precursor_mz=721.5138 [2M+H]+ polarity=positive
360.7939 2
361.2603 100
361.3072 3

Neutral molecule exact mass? 360.2525. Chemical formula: C20H32N4O2. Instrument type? Bruker timsTOF Pro 2. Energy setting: 20 eV. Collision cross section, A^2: 290.5.
